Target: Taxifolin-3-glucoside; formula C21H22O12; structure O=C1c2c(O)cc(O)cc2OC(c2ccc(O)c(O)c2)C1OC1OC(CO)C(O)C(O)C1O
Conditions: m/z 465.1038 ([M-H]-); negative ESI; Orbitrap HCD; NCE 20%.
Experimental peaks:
faint [up to 5%]:
339.070 [C15H15O9-]
moderate [5 to 30%]:
465.102 [C21H21O12-] 303.049 [C15H11O7-] 125.024 [C6H5O3-]
intense [over 30%]:
285.039 [C15H9O6-] 151.004 [C7H3O4-]
